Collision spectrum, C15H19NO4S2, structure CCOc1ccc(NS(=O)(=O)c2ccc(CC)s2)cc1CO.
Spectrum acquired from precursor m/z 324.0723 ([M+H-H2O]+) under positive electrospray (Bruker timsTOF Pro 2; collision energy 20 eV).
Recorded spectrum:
121.089 9, 148.076 23, 149.084 23, 158.993 9, 174.989 100, 176.984 11, 260.110 19, 324.073 27
Ion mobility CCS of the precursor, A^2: 175.9
